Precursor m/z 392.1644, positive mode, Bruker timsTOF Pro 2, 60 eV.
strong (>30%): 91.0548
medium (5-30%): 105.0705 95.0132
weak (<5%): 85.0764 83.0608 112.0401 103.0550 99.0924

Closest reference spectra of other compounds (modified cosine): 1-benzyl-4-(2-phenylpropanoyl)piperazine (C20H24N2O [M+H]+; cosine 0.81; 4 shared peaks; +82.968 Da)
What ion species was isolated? [M+H]+
Neutral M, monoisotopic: 391.1566
Formula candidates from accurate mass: C12H25N9O2S2 (-0.4 ppm), C19H25N3O4S (+1.4 ppm), C24H25NO2S (-8.9 ppm); 106 CHNOPSFCl formulas within 10 ppm
Composition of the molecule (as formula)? C19H25N3O4S
Assigned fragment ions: 105.0705 C8H9+, 95.0132 C5H3O2+, 85.0764 C4H9N2+
What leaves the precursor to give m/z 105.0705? C11H17N3O4S
Present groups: amide, tertiary amine, sulfonamide, benzene ring, piperazine, furan
Please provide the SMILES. CC(C)(CN1CCN(S(=O)(=O)c2ccc(C(N)=O)o2)CC1)c1ccccc1
Substance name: 5-{[4-(2-methyl-2-phenylpropyl)piperazin-1-yl]sulfonyl}furan-2-carboxamide
